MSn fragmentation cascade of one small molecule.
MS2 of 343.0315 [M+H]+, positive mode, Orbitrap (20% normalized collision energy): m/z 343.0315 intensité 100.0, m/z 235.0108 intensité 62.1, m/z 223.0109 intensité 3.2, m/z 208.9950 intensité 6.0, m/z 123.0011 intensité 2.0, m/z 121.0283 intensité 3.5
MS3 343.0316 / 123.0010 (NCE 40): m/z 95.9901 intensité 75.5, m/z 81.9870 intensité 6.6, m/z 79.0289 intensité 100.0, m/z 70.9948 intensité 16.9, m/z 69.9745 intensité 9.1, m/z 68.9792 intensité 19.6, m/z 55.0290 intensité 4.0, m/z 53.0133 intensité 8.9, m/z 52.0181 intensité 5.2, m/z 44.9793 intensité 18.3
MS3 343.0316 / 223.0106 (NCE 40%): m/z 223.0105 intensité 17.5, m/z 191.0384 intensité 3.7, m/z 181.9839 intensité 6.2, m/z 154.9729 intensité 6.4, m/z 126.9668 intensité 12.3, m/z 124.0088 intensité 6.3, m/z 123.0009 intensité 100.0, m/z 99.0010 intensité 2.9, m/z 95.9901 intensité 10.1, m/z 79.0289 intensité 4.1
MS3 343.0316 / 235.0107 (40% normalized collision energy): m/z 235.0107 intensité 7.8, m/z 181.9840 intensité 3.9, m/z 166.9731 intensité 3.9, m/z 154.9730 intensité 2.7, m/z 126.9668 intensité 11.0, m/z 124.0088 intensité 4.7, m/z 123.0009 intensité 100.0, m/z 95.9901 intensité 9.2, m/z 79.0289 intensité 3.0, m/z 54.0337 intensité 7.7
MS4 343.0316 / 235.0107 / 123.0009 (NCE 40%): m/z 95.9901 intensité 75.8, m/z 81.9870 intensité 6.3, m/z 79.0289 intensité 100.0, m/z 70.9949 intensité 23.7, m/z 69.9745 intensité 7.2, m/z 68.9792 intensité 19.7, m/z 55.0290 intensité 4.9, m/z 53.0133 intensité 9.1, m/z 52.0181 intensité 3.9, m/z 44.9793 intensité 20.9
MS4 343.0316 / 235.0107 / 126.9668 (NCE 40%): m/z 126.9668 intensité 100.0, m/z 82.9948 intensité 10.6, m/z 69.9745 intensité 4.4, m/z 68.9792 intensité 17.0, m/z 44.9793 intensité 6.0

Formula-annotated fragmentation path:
C15H11N4O2S2+, minus C7H4O2 gives C8H7N4S2+
C15H11N4O2S2+, minus C6H4O2 gives C9H7N4S2+
1. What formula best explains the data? C15H10N4O2S2
2. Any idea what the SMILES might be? c1csc(-c2nn3c(C4COc5ccccc5O4)nnc3s2)c1
